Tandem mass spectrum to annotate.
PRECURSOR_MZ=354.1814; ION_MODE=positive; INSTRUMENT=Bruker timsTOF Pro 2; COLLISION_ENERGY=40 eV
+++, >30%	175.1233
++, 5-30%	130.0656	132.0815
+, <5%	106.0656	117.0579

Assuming [M+H]+, subtracting the adduct gives 354.1814 - 1.0073 = 353.1741 Da for the neutral.
46 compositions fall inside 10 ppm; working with C20H23N3O3 (+0.5 ppm; RDBE 11).
Fragment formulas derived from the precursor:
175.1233 C11H15N2+, loss of C9H9NO3
132.0815 C9H10N+, loss of C11H14N2O3
130.0656 C9H8N+, loss of C11H16N2O3
117.0579 C8H7N+, loss of C12H17N2O3
106.0656 C7H8N+, loss of C13H16N2O3
Here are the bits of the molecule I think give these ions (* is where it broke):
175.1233 *C(C)N1CCC(c2cccnc2)C1
132.0815 *CCC(C*)c1cccnc1
130.0656 *CCC(C*)c1cccnc1
Assigned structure CC(C(=O)NCc1ccc(C(=O)O)cc1)N1CCC(c2cccnc2)C1; molecular formula C20H23N3O3.
